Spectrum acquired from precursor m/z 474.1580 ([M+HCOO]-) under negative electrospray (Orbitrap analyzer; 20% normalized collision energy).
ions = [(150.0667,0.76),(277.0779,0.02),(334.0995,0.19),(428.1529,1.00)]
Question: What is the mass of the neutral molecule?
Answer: 429.1601
Question: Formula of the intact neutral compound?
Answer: C24H20FN5O2
Question: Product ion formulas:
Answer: 428.1529 C24H19FN5O2-; 334.0995 C19H13FN3O2-; 150.0667 C7H8N3O-
Question: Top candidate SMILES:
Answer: O=C(Cc1cn(-c2ccccc2)nc1-c1ccc(F)cc1)NCC(=O)Nc1cccnc1
